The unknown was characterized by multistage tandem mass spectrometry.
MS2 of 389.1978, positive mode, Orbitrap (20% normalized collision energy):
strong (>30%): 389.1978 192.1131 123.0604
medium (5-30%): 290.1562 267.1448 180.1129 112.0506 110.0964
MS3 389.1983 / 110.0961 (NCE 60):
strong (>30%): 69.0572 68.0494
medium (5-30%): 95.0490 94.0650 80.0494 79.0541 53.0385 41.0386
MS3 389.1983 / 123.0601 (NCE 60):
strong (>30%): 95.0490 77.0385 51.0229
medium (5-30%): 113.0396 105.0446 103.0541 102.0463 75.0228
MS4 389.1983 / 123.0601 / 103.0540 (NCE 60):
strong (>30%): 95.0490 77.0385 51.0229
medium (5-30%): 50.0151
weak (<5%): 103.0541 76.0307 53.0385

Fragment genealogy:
C20H26FN4O3+, minus C13H14FN3O3 gives C7H12N+
C20H26FN4O3+, minus C12H18N4O3 gives C8H8F+, minus FH gives C8H7+
adduct	[M+H]+
formula	C20H25FN4O3
smiles	Cn1c(C2C(C3CC3)CCN2C(=O)COCCc2cccc(F)c2)n[nH]c1=O
